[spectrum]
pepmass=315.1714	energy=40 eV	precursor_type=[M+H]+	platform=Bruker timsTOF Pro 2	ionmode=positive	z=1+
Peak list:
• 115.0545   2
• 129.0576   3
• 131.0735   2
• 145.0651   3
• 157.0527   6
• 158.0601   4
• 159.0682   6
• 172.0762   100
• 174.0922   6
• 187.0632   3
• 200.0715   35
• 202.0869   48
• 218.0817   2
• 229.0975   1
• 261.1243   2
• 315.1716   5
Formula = C18H22N2O3
Name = N-(cyclopropylmethyl)-N-(2-hydroxyethyl)-6-methoxy-2-methylquinoline-3-carboxamide
Smiles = COc1ccc2nc(C)c(C(=O)N(CCO)CC3CC3)cc2c1
